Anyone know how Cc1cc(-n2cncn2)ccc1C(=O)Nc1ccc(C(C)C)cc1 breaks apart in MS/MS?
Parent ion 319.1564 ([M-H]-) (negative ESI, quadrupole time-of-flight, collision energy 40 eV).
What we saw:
> 30 %: 131.061, 158.072. 5–30 %: 68.025, 130.053, 157.065, 303.125. ≤ 5 %: 319.156.
